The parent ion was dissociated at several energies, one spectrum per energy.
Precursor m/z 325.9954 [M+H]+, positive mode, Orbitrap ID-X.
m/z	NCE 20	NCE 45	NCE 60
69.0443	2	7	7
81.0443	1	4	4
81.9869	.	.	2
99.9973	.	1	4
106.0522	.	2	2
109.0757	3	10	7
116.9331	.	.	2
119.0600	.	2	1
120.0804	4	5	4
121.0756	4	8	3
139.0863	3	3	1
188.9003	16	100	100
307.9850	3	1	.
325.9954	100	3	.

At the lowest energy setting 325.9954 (C12H13BrN3OS+) is the base peak; at the highest, 188.9003 (C5H2BrOS+) is.
Q: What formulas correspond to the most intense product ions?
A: 188.9003 C5H2BrOS+, 109.0757 C6H9N2+
Q: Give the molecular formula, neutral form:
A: C12H12BrN3OS
Q: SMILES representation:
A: Brc1csc(C(=O)N2CC(Cn3ccnc3)C2)c1
Q: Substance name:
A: 1-{[1-(4-bromothiophene-2-carbonyl)azetidin-3-yl]methyl}-1H-imidazole
